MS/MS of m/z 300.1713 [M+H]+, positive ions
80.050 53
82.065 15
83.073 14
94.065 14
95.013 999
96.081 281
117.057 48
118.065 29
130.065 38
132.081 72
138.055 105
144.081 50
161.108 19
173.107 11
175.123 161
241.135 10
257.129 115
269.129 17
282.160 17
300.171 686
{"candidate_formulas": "C9H23ClFN7O (+1.2 ppm), C17H21N3O2 (+2.2 ppm), C10H18FN9O (+7.3 ppm), C11H26ClN3O4 (+9.5 ppm); 22 CHNOPSFCl formulas within 10 ppm", "formula": "C17H21N3O2", "fragments": "257.129 C15H17N2O2+; 175.123 C11H15N2+; 138.055 C7H8NO2+; 96.081 C6H10N+; 95.013 C5H3O2+", "rdbe": "9", "groups": "amide, tertiary amine, pyridine, pyrrolidine, furan", "smiles": "CN1CCC(CN(C)C(=O)c2ccoc2)C1c1cccnc1", "instrument": "Bruker timsTOF Pro 2", "collision_energy": "stepped 20/40/60 eV", "ccs": "169.1"}
